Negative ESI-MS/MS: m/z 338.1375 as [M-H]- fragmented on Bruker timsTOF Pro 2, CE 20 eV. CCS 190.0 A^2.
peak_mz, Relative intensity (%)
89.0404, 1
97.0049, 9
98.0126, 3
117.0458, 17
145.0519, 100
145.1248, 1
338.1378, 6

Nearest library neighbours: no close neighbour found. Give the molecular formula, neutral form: C16H17N7O2. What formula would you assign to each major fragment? 145.0519 C7H5N4-. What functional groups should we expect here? amide; benzene ring. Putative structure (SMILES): CC(C(=O)NCc1nc(C2CC2)no1)n1nnc(-c2ccccc2)n1.
